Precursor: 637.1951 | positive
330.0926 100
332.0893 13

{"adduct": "[2M+Na]+", "neutral_mass": "307.1024", "formula": "C11H21N3O3S2", "instrument": "Bruker timsTOF Pro 2", "collision_energy": "40 eV", "ccs": "236.4"}
